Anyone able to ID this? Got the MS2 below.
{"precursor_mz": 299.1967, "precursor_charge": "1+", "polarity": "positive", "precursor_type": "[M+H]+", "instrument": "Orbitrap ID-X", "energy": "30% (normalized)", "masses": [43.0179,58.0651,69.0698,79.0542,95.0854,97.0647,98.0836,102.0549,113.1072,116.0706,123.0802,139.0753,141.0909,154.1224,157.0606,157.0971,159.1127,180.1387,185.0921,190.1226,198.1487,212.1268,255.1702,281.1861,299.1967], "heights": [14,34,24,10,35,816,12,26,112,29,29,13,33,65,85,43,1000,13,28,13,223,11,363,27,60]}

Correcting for [M+H]+, the parent compound comes out at 299.1967 - 1.0073 = 298.1894 Da.
With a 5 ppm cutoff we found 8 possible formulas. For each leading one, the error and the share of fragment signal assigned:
C15H26N2O4 +0.6 ppm, 99%
C8H26N8O2S -1.7 ppm, 42%
C9H27N6O3P +4.0 ppm, 54%
Since C15H26N2O4 explains more fragment intensity than any rival, it was chosen (+0.6 ppm, RDBE 4).
Key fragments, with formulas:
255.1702 C13H23N2O3+, loss of C2H4O
198.1487 C11H20NO2+, loss of C4H7NO2
159.1127 C7H15N2O2+, loss of C8H12O2
157.0971 C7H13N2O2+, loss of C8H14O2
157.0606 C6H9N2O3+, loss of C9H18O
154.1224 C9H16NO+, loss of C6H11NO3
113.1072 C6H13N2+, loss of C9H14O4
97.0647 C6H9O+, loss of C9H18N2O3
95.0854 C7H11+, loss of C8H16N2O4
Record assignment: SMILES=CC1OC(C)C(C(=O)N2CCCN(CC(=O)O)CC2)C1C; formula=C15H26N2O4
